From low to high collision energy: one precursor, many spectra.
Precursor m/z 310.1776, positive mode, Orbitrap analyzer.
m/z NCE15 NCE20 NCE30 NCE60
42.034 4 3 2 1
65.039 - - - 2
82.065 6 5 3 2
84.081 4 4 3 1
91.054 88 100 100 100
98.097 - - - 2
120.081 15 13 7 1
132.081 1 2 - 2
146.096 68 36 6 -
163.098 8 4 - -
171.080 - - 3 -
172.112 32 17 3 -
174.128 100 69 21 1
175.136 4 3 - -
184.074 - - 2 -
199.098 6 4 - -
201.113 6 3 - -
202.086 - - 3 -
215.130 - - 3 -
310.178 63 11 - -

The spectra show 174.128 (C12H16N+) as the strongest signal at low energy, with 91.054 (C7H7+) taking its place at high energy.
adduct: [M+H]+
fragments: 174.128 C12H16N+, 172.112 C12H14N+, 146.096 C10H12N+, 120.081 C8H10N+, 91.054 C7H7+
formula: C16H19N7
smiles: c1ccc(CN2CCC(Nc3ccc4nnnn4n3)CC2)cc1
